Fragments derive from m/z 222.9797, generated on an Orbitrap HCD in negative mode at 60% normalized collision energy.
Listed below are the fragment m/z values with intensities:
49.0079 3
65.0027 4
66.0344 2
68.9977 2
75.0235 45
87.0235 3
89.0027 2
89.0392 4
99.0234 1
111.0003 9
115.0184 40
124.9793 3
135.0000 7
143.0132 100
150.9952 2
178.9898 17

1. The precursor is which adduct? [M-H]-
2. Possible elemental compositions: C9H5O5P (-2.2 ppm), C10H5ClO4 (-2.9 ppm), C9H5FN2S2 (-3.8 ppm), C5H2F2N2O6 (-5.0 ppm); 9 CHNOPSFCl formulas within 5 ppm
3. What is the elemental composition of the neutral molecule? C10H5ClO4
4. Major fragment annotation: 178.9898 C9H4ClO2-, 143.0132 C9H3O2-, 115.0184 C8H3O-
5. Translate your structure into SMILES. O=C(O)c1cc(=O)c2cc(Cl)ccc2o1
